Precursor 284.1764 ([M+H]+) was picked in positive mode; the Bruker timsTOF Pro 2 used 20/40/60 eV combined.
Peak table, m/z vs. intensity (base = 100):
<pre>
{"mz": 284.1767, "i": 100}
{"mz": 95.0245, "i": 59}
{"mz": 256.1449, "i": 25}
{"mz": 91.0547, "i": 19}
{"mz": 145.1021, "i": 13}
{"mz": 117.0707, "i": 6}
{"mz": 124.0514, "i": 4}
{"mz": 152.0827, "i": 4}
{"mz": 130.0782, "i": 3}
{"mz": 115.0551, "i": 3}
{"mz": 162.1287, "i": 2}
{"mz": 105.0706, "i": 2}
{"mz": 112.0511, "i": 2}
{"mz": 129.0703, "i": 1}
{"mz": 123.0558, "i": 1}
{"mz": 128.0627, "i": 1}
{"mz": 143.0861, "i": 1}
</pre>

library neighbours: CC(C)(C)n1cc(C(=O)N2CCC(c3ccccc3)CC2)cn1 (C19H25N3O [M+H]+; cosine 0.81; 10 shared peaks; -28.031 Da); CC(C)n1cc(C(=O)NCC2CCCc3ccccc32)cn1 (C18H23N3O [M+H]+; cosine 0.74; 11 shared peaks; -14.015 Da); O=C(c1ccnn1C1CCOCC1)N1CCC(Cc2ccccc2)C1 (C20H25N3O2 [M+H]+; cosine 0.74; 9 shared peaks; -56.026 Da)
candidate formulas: C17H21N3O (+2.3 ppm), C16H26ClNO (-4.1 ppm), C13H27ClFNO2 (-8.2 ppm); 14 CHNOPSFCl formulas within 10 ppm
formula: C17H21N3O
neutral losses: C2H4 (ethylene) to 256.1449
smiles: CCn1nccc1C(=O)N1CC(CC)(c2ccccc2)C1
